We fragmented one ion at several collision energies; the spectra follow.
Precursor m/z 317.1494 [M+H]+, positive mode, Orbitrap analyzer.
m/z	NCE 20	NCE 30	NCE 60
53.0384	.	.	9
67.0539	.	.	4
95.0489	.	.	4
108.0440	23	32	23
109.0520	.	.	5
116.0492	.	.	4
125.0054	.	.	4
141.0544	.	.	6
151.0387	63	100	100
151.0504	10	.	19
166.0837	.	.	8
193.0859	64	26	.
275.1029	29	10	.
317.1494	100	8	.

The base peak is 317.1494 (C17H21N2O4+) when the collision energy is low and 151.0387 (C8H7O3+) when it is high.
{"formula": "C17H20N2O4", "smiles": "COc1cc(C(=O)NN=Cc2ccc(C)o2)ccc1OC(C)C"}
